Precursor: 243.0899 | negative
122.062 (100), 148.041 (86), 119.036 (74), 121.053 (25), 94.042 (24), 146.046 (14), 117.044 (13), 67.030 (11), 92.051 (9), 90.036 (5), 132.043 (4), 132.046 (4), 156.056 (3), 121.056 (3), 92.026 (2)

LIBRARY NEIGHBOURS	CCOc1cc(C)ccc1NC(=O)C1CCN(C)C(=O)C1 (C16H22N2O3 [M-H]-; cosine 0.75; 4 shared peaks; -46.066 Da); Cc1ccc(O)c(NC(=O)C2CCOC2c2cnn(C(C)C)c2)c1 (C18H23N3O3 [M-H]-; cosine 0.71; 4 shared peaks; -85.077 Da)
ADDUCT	[M-H]-
CANDIDATE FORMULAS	C12H12N4O2 (+4.7 ppm), C12H20OS2 (+6.6 ppm), C7H13ClN8 (+8.2 ppm); 14 CHNOPSFCl formulas within 10 ppm
FORMULA	C12H12N4O2
FRAGMENTS	148.041 C8H6NO2-; 122.062 C7H8NO-; 121.053 C5H5N4-; 119.036 C5H3N4-; 94.042 C4H4N3-
RDBE	9
SMILES	Cc1ccc(NC(=O)c2nccnc2N)c(O)c1
INSTRUMENT	Bruker timsTOF Pro 2
COLLISION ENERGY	60 eV
CCS	154.6
